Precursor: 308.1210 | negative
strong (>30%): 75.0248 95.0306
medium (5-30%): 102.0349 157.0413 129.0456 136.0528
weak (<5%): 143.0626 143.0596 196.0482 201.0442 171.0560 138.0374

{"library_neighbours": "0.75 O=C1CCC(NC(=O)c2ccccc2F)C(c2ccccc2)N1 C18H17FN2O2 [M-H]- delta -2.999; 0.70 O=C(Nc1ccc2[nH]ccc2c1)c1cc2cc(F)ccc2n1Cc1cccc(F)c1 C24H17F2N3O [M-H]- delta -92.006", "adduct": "[M-H]-", "formula": "C18H16FN3O", "fragments": "136.0528 C6H6N3O-; 102.0349 C7H4N-; 95.0306 C6H4F-", "smiles": "Cc1nn(-c2ccccc2)c(C)c1NC(=O)c1cccc(F)c1", "instrument": "Bruker timsTOF Pro 2", "collision_energy": "60 eV", "ccs": "179.0"}
